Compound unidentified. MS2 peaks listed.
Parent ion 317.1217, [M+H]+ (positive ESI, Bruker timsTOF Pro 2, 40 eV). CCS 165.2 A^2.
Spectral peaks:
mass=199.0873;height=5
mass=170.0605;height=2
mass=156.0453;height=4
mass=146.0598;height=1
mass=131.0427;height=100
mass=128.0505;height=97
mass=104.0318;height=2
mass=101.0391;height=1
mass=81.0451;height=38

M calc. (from [M+H]+): 317.1217 - 1.0073 = 316.1144 Da
Formula: C16H14F2N4O, +2.7 ppm, RDBE 11 (one of 52 candidates at 10 ppm).
Observed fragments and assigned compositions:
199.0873 C12H11N2O+, loss of C4H4F2N2
156.0453 C10H6NO+, loss of C6H9F2N3
131.0427 C5H5F2N2+, loss of C11H10N2O
81.0451 C4H5N2+, loss of C12H10F2N2O
Proposed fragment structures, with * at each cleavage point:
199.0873 *CN(C)C(=O)c1ccc2ccccc2n1
156.0453 *C(=O)c1ccc2ccccc2n1
131.0427 *Cc1nccn1C(F)F
81.0451 *Cc1nccn1*
Everything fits c1ccc2ccc(C(=O)N(C)Cc3nccn3C(F)F)nc2c1, a C16H14F2N4O molecule.
